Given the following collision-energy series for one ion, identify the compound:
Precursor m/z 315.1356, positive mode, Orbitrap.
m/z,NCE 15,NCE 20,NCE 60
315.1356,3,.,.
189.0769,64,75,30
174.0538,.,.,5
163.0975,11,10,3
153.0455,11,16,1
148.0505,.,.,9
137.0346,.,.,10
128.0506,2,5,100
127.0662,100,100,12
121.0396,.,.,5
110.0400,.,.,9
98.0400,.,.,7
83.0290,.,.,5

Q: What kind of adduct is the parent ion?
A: [M+H]+
Q: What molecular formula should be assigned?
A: C15H15FN6O
Q: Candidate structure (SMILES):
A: n1c(C)c2cc(NC(=O)NCc3ncccc3F)cnc2n1C
